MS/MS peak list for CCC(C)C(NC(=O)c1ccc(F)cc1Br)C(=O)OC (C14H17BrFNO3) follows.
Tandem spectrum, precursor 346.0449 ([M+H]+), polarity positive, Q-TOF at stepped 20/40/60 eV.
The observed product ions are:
s, >30%:
200.9357
m, 5-30%:
94.0219 / 172.9401 / 286.0238
